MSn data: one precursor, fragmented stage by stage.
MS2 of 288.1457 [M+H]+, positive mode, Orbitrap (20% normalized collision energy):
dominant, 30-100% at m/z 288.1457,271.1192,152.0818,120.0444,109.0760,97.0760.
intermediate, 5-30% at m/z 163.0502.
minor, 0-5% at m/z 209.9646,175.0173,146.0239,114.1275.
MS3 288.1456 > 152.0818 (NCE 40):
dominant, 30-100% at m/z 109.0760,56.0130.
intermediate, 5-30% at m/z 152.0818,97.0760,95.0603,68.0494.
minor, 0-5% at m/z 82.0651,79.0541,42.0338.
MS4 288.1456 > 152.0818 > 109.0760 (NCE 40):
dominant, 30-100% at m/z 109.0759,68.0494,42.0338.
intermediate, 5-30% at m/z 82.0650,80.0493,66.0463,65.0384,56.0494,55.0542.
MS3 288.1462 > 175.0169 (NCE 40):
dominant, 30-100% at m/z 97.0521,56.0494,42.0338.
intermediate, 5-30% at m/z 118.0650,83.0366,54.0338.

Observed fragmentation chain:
C14H18N5O2+ -(C7H8N2O)-> C7H10N3O+ -(CHNO)-> C6H9N2+
Formula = C14H17N5O2
Smiles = Cc1cc(CNC(=O)Nc2ccc(C(N)=O)cc2)n(C)n1
